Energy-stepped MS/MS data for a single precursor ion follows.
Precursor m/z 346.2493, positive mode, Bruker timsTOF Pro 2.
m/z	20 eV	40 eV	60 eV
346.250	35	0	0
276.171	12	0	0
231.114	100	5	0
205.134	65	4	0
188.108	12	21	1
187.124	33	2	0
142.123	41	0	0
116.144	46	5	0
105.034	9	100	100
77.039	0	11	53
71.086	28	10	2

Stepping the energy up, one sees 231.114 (C13H15N2O2+) lose its lead to 105.034 (C7H5O+).
Q: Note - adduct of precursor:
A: [M+H]+
Q: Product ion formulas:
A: 276.171 C15H22N3O2+; 231.114 C13H15N2O2+; 205.134 C12H17N2O+; 188.108 C12H14NO+; 187.124 C12H15N2+; 142.123 C8H16NO+; 116.144 C7H18N+; 105.034 C7H5O+
Q: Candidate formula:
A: C20H31N3O2
Q: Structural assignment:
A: CCN(C(=O)NC1CCN(C(=O)c2ccccc2)CC1)C(C)C(C)C
